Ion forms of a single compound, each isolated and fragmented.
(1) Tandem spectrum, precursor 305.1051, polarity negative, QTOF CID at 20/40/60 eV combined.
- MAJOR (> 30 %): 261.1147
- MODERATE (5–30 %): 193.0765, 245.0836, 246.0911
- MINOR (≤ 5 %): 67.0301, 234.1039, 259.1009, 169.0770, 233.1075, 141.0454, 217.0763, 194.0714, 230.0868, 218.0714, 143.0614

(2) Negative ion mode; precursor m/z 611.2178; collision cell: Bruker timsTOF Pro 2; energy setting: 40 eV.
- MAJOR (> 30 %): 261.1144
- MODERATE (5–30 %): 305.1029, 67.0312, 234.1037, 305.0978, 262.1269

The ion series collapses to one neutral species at 306.1124 from 305.1051 as [M-H]-; 306.1125 from 611.2178 as [2M-H]-.
Deduce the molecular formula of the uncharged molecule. C17H14N4O2. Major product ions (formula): from the [2M-H]- precursor, 305.1029 C17H13N4O2-, 261.1144 C16H13N4-, 67.0312 C3H3N2-. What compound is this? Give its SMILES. Cn1nccc1C=Cc1nc(-c2ccccc2)ncc1C(=O)O.
